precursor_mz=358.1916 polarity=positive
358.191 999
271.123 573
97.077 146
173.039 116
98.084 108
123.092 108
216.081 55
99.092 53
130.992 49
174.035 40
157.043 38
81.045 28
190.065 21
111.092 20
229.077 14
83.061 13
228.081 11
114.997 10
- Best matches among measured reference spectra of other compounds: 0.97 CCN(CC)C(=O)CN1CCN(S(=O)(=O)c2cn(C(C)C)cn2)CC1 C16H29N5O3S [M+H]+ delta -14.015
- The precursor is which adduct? [M+H]+
- Proposed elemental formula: C15H27N5O3S
- Propose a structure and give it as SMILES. CC(C)NC(=O)CN1CCN(S(=O)(=O)c2cn(C(C)C)cn2)CC1
- Which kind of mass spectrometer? Bruker timsTOF Pro 2
- CE: stepped 20/40/60 eV
- CCS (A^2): 187.8
